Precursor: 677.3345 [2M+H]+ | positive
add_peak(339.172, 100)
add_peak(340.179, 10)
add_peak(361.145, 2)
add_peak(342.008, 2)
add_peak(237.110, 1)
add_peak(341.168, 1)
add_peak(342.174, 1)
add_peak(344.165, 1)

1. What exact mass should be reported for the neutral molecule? 338.1630
2. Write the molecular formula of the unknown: C20H22N2O3
3. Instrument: Bruker timsTOF Pro 2
4. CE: 20 eV
5. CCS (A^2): 257.3
